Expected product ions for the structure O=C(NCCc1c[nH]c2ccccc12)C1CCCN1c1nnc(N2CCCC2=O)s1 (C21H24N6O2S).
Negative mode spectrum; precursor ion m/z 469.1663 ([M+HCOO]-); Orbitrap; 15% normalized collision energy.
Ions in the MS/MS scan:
**+++ [30-100%]** 44.9976,423.1609 [C21H23N6O2S-]
**++ [5-30%]** 195.0336,338.1076 [C17H16N5OS-]
